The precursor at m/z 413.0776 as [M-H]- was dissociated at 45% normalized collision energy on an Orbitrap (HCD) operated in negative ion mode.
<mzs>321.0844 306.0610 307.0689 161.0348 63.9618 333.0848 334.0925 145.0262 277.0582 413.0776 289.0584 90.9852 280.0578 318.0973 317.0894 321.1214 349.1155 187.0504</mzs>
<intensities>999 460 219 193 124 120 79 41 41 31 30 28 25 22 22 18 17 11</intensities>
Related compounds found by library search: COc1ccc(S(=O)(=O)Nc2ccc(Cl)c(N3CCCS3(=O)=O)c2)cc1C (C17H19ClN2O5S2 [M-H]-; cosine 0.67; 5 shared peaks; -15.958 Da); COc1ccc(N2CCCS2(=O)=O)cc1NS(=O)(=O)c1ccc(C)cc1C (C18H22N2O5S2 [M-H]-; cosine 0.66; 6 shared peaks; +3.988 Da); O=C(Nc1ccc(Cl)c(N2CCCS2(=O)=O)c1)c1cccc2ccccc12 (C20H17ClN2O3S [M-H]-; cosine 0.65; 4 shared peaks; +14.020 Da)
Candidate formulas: C26H19ClOS (+0.9 ppm), C18H17F3N2O4S (-3.0 ppm), C13H16Cl2N10O2 (+3.4 ppm), C17H25Cl2FO4S (+3.4 ppm), C26H13F3O2 (-4.6 ppm); 136 CHNOPSFCl formulas within 5 ppm
Which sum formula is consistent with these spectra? C18H17F3N2O4S
Product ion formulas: 333.0848 C17H12F3N2O2-; 321.0844 C16H12F3N2O2-; 63.9618 O2S-
m/z 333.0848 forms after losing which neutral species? CH4O2S
RDB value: 10
Which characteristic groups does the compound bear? amide; methoxy; aniline nitrogen; sulfonamide; benzene ring; trifluoromethyl
Identify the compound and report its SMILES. COc1ccc(N2CCCS2(=O)=O)cc1NC(=O)c1cccc(C(F)(F)F)c1
